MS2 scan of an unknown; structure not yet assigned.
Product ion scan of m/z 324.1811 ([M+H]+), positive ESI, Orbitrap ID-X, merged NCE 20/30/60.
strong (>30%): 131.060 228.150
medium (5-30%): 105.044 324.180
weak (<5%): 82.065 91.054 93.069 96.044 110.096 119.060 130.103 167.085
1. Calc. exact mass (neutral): 323.1746
2. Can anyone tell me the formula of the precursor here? C18H22N5O+
3. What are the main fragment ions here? 228.150 C14H18N3+, 131.060 C8H7N2+, 105.044 C6H5N2+
4. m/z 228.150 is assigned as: C14H18N3+
5. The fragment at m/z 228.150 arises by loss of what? C4H4N2O
6. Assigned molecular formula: C18H21N5O
7. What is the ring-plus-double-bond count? 11
8. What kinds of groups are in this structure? tertiary amine; pyridine; piperidine; imidazole
9. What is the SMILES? c1ccn2cc(CN3CCC(COc4cnccn4)CC3)nc2c1
